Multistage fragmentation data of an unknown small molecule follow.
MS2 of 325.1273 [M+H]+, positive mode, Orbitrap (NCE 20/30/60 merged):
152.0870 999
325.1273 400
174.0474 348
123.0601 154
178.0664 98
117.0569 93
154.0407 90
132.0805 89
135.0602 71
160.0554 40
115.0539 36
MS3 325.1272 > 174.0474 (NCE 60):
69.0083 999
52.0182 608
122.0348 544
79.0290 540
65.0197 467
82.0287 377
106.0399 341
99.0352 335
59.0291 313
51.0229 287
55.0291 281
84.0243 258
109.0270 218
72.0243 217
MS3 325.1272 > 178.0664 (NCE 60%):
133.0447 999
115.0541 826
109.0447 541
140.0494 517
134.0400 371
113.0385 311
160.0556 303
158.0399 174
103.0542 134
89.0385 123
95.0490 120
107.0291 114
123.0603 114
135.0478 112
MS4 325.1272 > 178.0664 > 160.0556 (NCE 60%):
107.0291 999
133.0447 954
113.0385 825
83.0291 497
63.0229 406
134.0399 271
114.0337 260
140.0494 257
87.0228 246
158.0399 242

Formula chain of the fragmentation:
C15H16F3N4O+ -(C9H10FN)-> C6H6F2N3O+
C15H16F3N4O+ -(C5H7F2N3)-> C10H9FNO+ -(H2O)-> C10H7FN+
1. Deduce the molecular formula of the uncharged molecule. C15H15F3N4O
2. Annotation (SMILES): O=C(Nc1ccn(CC(F)F)n1)N1CCc2cc(F)ccc2C1
